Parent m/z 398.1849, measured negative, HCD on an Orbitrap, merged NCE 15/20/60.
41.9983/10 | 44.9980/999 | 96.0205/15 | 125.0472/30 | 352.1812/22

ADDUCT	[M+HCOO]-
CANDIDATE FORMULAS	C16H32FNO2S2 (+2.4 ppm), C11H25ClFN9O (+3.5 ppm), C19H23N5O2 (+4.3 ppm), C11H24F5N5O2 (+4.8 ppm), C15H28FNO7 (+4.9 ppm); 16 CHNOPSFCl formulas within 5 ppm
FORMULA	C19H23N5O2
